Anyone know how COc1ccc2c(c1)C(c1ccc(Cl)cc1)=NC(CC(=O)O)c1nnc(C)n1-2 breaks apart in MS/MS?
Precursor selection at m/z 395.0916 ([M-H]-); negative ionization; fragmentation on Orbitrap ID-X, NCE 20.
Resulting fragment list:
strong (>30%): 351.1004
medium (5-30%): 82.0405 107.0357
weak (<5%): 365.0794 383.0906
